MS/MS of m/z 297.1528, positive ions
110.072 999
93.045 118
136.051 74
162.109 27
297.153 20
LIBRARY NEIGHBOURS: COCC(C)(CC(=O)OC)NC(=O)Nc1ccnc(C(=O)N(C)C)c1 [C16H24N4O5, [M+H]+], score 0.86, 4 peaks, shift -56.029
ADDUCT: [M+H]+
FORMULA: C14H18F2N4O
SMILES: O=C(NCc1cnccn1)NC1CCC2(CC1)CC2(F)F
INSTRUMENT: Bruker timsTOF Pro 2
COLLISION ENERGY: 20 eV
CCS: 172.9
